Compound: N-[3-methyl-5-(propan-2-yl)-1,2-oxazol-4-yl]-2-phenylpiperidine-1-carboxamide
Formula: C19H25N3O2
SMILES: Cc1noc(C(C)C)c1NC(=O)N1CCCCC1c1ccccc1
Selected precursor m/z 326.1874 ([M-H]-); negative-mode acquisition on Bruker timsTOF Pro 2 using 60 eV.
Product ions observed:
**LARGE, 30-100%** 123.056 [C6H7N2O-], 77.041 [C6H5-]
**MEDIUM, 5-30%** 96.034 [C4H4N2O-], 82.065 [C5H8N-], 165.071, 125.049, 107.060 [C6H7N2-], 65.999 [C3NO-], 102.036 [C7H4N-]
**SMALL, 0-5%** 148.086 [C8H10N3-], 110.046 [C5H6N2O-], 165.066 [C8H9N2O2-], 111.026, 138.077
CCS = 184.1
